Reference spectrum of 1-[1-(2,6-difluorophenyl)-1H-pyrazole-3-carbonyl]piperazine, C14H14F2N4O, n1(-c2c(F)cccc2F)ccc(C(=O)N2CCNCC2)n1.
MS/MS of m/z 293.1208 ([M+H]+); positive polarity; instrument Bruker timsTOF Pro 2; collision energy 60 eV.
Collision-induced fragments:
Peak m/z	rel_int	Ion
93.0143	3
101.0203	4
112.0125	3	C6H2F2+
113.0203	80	C6H3F2+
120.0249	4
125.0204	20
127.0359	3
132.0250	11
139.0235	100
141.0270	11
152.0312	77
159.0362	13
178.0342	8	C9H4F2N2+
179.0425	63	C9H5F2N2+
206.0532	5	C10H6F2N3+
207.0375	47	C10H5F2N2O+
